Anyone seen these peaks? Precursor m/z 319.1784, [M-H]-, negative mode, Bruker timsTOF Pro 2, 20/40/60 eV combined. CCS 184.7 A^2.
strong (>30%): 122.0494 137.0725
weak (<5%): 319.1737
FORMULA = C16H24N4O3
FRAGMENTS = 137.0725 C7H9N2O-, 122.0494 C6H6N2O-
GROUPS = amide; methoxy; urea; pyridine; piperidine
SMILES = C(NC(=O)Nc1cc(C)cnc1OC)C1CCN(C(C)=O)CC1
